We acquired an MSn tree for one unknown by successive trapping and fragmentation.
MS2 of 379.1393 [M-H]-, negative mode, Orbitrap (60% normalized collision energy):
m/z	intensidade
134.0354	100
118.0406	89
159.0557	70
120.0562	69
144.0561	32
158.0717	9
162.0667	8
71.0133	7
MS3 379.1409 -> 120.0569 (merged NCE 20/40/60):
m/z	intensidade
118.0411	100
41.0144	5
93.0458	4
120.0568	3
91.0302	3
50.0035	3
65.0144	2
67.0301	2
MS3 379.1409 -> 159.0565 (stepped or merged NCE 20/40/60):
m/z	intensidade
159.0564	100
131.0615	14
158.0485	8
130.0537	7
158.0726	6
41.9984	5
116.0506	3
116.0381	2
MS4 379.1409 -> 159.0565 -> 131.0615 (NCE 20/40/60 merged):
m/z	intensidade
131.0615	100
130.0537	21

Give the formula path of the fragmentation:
C20H19N4O4- -(C14H13NO4)-> C6H6N3-
C20H19N4O4- -(C11H12N2O3)-> C9H7N2O- -(CO)-> C8H7N2-
Formula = C20H20N4O4
Smiles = c1nccc2c1N(C(=O)C1CC(=O)N(c3ccccc3OC)C1)CCC(=O)N2
Name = 1-(2-methoxyphenyl)-4-{2-oxo-1H,2H,3H,4H,5H-pyrido[3,4-b][1,4]diazepine-5-carbonyl}pyrrolidin-2-one
